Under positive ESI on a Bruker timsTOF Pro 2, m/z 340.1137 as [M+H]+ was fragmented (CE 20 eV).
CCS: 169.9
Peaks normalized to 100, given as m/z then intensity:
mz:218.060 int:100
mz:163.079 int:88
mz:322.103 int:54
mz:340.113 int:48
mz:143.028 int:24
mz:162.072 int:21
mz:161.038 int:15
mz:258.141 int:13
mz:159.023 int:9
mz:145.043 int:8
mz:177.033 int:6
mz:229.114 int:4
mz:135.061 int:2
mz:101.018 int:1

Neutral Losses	H2O (water) to 322.103
Formula	C15H18FN3O3S
Smiles	Cc1nc(S(=O)(=O)N2CC(O)CC2c2ccc(F)cc2)cn1C
